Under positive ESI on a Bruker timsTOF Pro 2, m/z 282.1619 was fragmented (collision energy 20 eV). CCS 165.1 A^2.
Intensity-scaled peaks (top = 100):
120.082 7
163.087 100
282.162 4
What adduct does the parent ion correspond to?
[M+H]+
Possible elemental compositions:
C16H24ClNO (-0.1 ppm), C14H20FN3O2 (+2.4 ppm), C17H19N3O (+6.4 ppm); 13 CHNOPSFCl formulas within 10 ppm
Which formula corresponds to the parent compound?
C14H20FN3O2
Annotated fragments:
163.087 C9H11N2O+, 120.082 C5H11FNO+
Putative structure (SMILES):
Cc1cccnc1CCNC(=O)N1CC(F)CC1CO
